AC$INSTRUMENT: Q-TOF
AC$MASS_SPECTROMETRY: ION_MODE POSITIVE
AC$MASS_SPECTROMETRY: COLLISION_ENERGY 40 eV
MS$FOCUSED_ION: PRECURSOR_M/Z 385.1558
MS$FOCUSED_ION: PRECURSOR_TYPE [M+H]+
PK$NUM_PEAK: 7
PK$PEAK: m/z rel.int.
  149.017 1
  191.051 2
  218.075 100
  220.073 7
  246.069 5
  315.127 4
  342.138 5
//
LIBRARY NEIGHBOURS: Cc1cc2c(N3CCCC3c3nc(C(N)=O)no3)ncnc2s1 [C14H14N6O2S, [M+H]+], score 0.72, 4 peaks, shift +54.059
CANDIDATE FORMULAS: C17H20N8OS (+1.2 ppm), C15H27Cl2FN4O2 (-2.6 ppm), C18H31Cl2FOS (+7.4 ppm); 111 CHNOPSFCl formulas within 10 ppm
FORMULA: C17H20N8OS
SMILES: Cc1cc2c(N3CCCC3C(=O)N3CCC(c4nn[nH]n4)C3)ncnc2s1
